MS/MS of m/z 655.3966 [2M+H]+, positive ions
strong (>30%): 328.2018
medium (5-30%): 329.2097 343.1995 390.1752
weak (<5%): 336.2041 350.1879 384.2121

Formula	C19H25N3O2
Precursor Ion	C38H51N6O4+
Instrument	Bruker timsTOF Pro 2
Collision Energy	20 eV
Ccs	263.8
